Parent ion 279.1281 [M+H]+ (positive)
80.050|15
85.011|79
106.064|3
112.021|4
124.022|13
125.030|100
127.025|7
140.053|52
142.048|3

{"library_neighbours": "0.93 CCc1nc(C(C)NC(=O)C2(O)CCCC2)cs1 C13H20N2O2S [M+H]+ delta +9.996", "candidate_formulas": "C13H18N4OS (+2.5 ppm), C8H13F3N8 (-2.5 ppm), C12H20ClFN2O2 (+3.9 ppm), C14H19N2O2P (+8.7 ppm); 21 CHNOPSFCl formulas within 10 ppm", "formula": "C13H18N4OS", "smiles": "CCc1nc(C(C)NCc2nc(C3CC3)no2)cs1", "instrument": "Bruker timsTOF Pro 2", "collision_energy": "60 eV", "ccs": "161.3"}
